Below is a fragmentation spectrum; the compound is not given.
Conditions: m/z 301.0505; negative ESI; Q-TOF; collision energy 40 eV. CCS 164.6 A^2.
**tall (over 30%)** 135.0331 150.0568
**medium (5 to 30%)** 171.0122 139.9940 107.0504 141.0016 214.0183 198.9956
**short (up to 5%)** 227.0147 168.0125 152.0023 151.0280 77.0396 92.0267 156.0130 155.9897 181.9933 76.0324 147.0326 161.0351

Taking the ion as [M-H]-, the neutral mass is 301.0505 + 1.0073 = 302.0578 Da.
Got 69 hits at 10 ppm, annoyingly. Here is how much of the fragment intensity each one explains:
C10H12FN4O4P -0.8 ppm, 92%
C9H8F2N6O4 +0.9 ppm, 92%
C11H14N2O6S +1.7 ppm, 99%
C12H10N6O2S -2.7 ppm, 92%
C13H11N4O3P +3.0 ppm, 87%
With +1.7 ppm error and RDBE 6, C11H14N2O6S fits the fragments better than the alternatives.
Product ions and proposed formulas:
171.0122 C7H7O3S-, loss of C4H6N2O3
150.0568 C8H8NO2-, loss of C3H5NO4S
139.9940 C6H4O2S-, loss of C5H9N2O4
135.0331 C7H5NO2-, loss of C4H8NO4S
107.0504 C7H7O-, loss of C4H6N2O5S
Fragments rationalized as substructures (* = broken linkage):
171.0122 *c1cc(S(*)(=O)=O)ccc1OC
150.0568 *c1ccc(OC)c(C(N)=O)c1
135.0331 *Oc1ccc(*)cc1C(N)=O
107.0504 *c1ccc(OC)c(*)c1
Correct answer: COC(=O)CNS(=O)(=O)c1ccc(OC)c(C(N)=O)c1 with formula C11H14N2O6S
